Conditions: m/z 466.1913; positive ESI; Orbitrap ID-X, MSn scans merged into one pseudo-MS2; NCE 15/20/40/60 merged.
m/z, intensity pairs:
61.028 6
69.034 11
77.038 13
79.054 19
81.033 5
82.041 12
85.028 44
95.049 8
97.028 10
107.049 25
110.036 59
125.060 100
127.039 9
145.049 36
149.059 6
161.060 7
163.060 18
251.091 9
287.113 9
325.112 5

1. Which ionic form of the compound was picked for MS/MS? [M+NH4]+
2. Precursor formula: C19H32NO12+
3. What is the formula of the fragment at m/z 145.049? C6H9O4+
4. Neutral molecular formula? C19H28O12
5. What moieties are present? phenol; alcohol; glycoside; benzene ring
6. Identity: Orcinol gentiobioside
7. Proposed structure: Cc1cc(O)cc(OC2OC(COC3OC(CO)C(O)C(O)C3O)C(O)C(O)C2O)c1
